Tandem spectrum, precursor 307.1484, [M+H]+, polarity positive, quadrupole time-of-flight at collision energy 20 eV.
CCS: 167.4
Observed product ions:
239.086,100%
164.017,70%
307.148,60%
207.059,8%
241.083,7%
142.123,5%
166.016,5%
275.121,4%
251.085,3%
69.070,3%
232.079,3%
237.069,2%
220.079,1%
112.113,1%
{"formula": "C16H22N2O2S", "smiles": "COCCN(Cc1csc(-c2ccco2)n1)C(C)C1CC1", "name": "(1-cyclopropylethyl)({[2-(furan-2-yl)-1,3-thiazol-4-yl]methyl})(2-methoxyethyl)amine"}
